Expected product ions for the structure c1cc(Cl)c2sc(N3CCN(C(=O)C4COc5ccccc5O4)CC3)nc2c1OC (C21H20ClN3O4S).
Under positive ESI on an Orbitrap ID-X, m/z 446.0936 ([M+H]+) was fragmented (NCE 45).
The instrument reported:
[55.018, 6] [C3H3O+]
[70.065, 9] [C4H8N+]
[79.054, 4] [C6H7+]
[98.060, 23] [C5H8NO+]
[107.049, 12] [C7H7O+]
[124.075, 13] [C7H10NO+]
[135.044, 72] [C8H7O2+]
[206.081, 6] [C11H12NO3+]
[215.004, 8] [C8H8ClN2OS+]
[227.004, 5] [C9H8ClN2OS+]
[240.011, 5]
[241.020, 29] [C10H10ClN2OS+]
[284.062, 100] [C12H15ClN3OS+]
[295.029, 5] [C13H12ClN2O2S+]
[320.063, 4] [C15H15ClN3OS+]
[338.072, 59] [C15H17ClN3O2S+]
[446.093, 14] [C21H21ClN3O4S+]
